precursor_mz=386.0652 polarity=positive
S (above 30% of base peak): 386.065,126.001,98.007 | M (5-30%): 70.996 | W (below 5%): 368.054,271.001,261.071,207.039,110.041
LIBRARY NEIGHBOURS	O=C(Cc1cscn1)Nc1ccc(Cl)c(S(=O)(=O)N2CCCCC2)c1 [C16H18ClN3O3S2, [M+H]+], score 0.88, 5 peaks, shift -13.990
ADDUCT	[M+H]+
NEUTRAL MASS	385.0566
CANDIDATE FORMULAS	C15H16FN3O4S2 (+3.4 ppm), C10H22F2NO6PS2 (-3.9 ppm), C14H9FN9O2P (-5.6 ppm), C15H9ClFN9O (-6.1 ppm); 172 CHNOPSFCl formulas within 10 ppm
FORMULA	C15H16FN3O4S2
PRECURSOR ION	C15H17FN3O4S2+
FRAGMENTS	261.071 C10H14FN2O3S+, 126.001 C5H4NOS+, 110.041 C6H5FN+
SMILES	O=C(Cc1cscn1)Nc1cc(S(=O)(=O)N2CCOCC2)ccc1F
INSTRUMENT	Bruker timsTOF Pro 2
COLLISION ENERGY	20/40/60 eV combined
